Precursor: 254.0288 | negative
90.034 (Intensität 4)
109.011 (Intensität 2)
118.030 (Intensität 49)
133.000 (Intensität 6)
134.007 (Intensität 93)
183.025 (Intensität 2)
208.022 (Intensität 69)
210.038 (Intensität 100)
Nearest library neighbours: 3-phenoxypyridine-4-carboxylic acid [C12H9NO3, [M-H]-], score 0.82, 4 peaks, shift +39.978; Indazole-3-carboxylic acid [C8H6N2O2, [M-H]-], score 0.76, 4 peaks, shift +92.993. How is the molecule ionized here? [M-H]-. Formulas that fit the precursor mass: C9H12F3NS2 (-1.0 ppm), C11H10FNO3S (-1.8 ppm), C14H9NO2S (+2.7 ppm), C6H14ClN5S2 (-7.2 ppm); 24 CHNOPSFCl formulas within 10 ppm. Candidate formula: C14H9NO2S. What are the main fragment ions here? 210.038 C13H8NS-, 208.022 C13H6NS-, 134.007 C7H4NS-, 133.000 C7H3NS-. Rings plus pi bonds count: 11. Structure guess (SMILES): N#Cc1ccccc1Sc1ccccc1C(=O)O. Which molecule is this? 2-[(2-cyanophenyl)sulfanyl]benzoic acid. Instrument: Bruker timsTOF Pro 2. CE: 20/40/60 eV combined. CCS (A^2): 242.8.
